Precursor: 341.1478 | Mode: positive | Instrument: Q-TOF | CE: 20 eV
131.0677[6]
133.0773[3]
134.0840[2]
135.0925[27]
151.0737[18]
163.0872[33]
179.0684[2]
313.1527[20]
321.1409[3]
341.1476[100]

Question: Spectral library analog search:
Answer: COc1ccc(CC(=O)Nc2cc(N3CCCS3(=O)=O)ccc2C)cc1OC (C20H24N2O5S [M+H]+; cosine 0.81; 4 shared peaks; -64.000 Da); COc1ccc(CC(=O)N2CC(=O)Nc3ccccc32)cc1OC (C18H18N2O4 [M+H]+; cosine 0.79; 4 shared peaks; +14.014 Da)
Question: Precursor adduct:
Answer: [M+H]+
Question: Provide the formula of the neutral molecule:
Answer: C17H19F3N2O2
Question: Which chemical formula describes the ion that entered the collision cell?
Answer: C17H20F3N2O2+
Question: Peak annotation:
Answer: 313.1527 C16H20F3N2O+; 151.0737 C7H10F3+; 131.0677 C7H9F2+
Question: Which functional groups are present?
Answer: amide; lactam; benzene ring; trifluoromethyl
Question: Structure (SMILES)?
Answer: CN1C(=O)CN(C(=O)C2CCCC(C(F)(F)F)C2)c2ccccc21
